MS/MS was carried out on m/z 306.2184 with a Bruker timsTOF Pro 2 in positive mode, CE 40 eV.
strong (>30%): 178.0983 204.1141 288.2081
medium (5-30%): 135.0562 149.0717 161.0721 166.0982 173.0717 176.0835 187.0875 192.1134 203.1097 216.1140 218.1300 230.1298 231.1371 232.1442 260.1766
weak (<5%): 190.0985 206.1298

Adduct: [M+H]+
Formula: C17H27N3O2
Smiles: CN(C)C(=O)c1ccc(N2CCC(C(C)(C)C)C(O)C2)nc1
